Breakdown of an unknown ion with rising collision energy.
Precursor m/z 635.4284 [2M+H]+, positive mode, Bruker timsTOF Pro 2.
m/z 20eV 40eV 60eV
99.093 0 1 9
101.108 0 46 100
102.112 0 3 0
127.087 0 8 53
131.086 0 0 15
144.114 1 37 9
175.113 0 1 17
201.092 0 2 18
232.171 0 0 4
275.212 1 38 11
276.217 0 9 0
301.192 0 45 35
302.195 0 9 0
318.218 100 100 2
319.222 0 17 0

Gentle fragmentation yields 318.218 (C18H28N3O2+) as the main ion, while stronger fragmentation makes 101.108 (C5H13N2+) the main ion.
FRAGMENTS	318.218 C18H28N3O2+, 301.192 C18H25N2O2+, 275.212 C17H27N2O+, 175.113 C12H15O+, 144.114 C6H14N3O+, 131.086 C10H11+, 127.087 C6H11N2O+, 101.108 C5H13N2+
FORMULA	C18H27N3O2
SMILES	Cc1ccc(CCCCC(=O)N2CCCN(C(N)=O)CC2)cc1
NAME	4-[5-(4-methylphenyl)pentanoyl]-1,4-diazepane-1-carboxamide
